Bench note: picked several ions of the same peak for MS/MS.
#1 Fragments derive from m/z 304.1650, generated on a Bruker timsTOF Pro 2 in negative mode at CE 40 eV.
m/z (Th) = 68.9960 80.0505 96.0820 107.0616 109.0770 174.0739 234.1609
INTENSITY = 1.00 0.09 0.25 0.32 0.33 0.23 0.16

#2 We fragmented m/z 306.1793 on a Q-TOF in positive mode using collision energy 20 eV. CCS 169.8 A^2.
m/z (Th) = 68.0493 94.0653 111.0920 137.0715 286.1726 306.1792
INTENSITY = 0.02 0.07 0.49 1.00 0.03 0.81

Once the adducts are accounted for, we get 305.1723 from 304.1650 as [M-H]-; 305.1720 from 306.1793 as [M+H]+.
formula: C14H22F3N3O
fragments: from the [M-H]- precursor, 174.0739 C8H10F2NO-, 109.0770 C6H9N2-, 107.0616 C6H7N2-, 96.0820 C6H10N-, 68.9960 CF3-
smiles: CC(C)(C)CC(NC(=O)N1CCC(C#N)CC1)C(F)(F)F
